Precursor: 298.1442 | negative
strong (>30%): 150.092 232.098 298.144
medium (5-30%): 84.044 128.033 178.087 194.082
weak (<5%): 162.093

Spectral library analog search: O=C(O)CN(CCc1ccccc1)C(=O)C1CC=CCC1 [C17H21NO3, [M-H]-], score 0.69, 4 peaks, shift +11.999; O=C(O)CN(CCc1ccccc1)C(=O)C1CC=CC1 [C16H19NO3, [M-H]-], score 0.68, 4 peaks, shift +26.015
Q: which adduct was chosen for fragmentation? [M-H]-
Monoisotopic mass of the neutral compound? 299.1521
Formula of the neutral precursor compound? C18H21NO3
Give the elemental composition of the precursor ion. C18H20NO3-
Give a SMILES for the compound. O=C(O)CN(CCc1ccccc1)C(=O)C1CC2C=CC1C2
MS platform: Bruker timsTOF Pro 2
Collision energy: 20 eV
CCS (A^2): 188.5
